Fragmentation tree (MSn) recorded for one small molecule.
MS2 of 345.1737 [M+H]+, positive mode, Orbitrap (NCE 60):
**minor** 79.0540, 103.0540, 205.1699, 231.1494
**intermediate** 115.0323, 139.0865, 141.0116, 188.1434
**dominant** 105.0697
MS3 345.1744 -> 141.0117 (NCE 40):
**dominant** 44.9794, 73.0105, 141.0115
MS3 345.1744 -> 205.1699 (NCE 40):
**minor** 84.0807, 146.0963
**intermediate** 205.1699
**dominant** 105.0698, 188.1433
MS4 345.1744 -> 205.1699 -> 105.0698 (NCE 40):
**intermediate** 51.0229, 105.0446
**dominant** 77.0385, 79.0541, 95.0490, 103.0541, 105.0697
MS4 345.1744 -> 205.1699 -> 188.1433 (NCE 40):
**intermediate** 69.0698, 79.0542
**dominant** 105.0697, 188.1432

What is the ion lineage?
C18H25N4OS+ -(C13H20N2)-> C5H5N2OS+
C18H25N4OS+ -(C5H4N2OS)-> C13H21N2+ -(C5H12N2)-> C8H9+
C18H25N4OS+ -(C5H4N2OS)-> C13H21N2+ -(H3N)-> C13H18N+
1. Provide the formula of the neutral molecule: C18H24N4OS
2. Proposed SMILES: Cc1cnc(NC(=O)NC2CCN(CCc3ccccc3)CC2)s1
